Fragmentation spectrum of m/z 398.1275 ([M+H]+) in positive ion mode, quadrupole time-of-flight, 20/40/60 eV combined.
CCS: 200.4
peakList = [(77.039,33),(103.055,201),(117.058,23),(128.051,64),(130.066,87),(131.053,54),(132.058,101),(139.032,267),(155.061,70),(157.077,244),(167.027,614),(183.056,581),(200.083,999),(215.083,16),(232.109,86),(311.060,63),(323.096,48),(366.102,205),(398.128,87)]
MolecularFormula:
C21H20ClN3O3
Diagnostic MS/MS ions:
77.039 = phenyl
Substructures:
amide; methoxy; benzene ring; pyrazole; aryl chloride
Annotated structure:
O=C(NC1CCOc2c(Cl)cccc21)c1cnn(-c2ccccc2)c1COC
